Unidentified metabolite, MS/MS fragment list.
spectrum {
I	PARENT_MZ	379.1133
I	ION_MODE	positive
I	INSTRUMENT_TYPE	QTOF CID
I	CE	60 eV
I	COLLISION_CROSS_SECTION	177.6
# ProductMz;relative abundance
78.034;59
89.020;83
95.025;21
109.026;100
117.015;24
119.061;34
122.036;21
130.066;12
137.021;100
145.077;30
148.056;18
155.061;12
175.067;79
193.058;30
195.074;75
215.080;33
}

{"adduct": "[M+H]+", "neutral_mass": "378.1052", "precursor_ion": "C16H14F3N6O2+", "fragments": "215.080 C10H10F3N2+; 193.058 C7H8F3N2O+; 175.067 C10H8FN2+; 130.066 C9H8N+; 109.026 C4H4F3+; 89.020 C4H3F2+; 78.034 C5H4N+", "formula": "C16H13F3N6O2", "rdbe": "12", "groups": "phenol; aniline nitrogen; pyridine; pyrrolidine; pyrimidine; trifluoromethyl", "smiles": "n1ccccc1N1CCC(c2nc(-c3cc(O)ncn3)no2)(C(F)(F)F)C1"}
